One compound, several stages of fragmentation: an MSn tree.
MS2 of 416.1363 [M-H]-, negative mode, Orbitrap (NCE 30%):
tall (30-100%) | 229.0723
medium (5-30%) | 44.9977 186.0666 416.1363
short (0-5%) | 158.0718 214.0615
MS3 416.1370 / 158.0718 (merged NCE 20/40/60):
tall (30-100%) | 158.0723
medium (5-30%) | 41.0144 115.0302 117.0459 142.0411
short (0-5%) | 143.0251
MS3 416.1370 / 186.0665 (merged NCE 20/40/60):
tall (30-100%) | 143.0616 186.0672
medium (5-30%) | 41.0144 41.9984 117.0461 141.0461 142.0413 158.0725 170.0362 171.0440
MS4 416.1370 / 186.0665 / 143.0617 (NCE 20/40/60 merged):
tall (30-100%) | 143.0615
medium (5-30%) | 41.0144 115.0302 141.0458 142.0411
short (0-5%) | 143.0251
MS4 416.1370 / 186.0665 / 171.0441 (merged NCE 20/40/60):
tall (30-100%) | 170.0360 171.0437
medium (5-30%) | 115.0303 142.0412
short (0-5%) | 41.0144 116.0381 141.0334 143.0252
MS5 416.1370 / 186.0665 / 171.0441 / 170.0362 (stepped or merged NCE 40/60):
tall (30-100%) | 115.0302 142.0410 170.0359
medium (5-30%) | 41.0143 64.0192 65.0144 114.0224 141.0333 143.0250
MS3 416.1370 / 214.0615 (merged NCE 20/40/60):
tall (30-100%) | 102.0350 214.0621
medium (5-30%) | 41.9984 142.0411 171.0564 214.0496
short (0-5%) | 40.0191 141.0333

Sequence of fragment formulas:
C22H18N5O4-, minus C13H10N2O4 gives C9H8N3-
C22H18N5O4-, minus C12H10N2O3 gives C10H8N3O-, minus CHNO gives C9H7N2-
C22H18N5O4-, minus C12H10N2O3 gives C10H8N3O-, minus CH3 gives C9H5N3O-, minus H gives C9H4N3O-
C22H18N5O4-, minus C11H10N2O2 gives C11H8N3O2-
- Based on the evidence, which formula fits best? C22H19N5O4
- SMILES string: CC1(c2cccc(-c3noc(CN4CCc5ccccc5C4=O)n3)c2)NC(=O)NC1=O
